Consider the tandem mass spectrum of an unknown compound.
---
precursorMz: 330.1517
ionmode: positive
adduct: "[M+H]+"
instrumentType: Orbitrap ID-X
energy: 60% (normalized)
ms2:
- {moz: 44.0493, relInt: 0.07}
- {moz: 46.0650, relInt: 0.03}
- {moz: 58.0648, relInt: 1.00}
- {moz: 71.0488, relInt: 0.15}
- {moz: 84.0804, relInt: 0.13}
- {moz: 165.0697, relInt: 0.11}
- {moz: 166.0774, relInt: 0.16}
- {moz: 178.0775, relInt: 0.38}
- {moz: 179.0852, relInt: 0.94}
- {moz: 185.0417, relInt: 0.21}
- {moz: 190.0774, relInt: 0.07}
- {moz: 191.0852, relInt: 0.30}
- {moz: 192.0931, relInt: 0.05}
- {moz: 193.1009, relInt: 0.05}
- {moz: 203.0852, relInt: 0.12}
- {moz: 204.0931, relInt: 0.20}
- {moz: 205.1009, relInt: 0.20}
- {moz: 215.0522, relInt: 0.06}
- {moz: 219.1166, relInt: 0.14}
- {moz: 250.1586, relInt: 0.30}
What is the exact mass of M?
329.1449
What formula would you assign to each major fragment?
250.1586 C18H20N+, 205.1009 C16H13+, 204.0931 C16H12+, 191.0852 C15H11+, 185.0417 C12H9S+, 179.0852 C14H11+, 178.0775 C14H10+, 58.0648 C3H8N+
How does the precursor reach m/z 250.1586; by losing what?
CH4O2S
What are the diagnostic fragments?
58.0648 = dimethyliminium
Formula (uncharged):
C19H23NO2S
Present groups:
tertiary amine; benzene ring
Top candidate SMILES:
CN(C)CCCC1c2ccccc2-c2ccccc2CS1(=O)=O
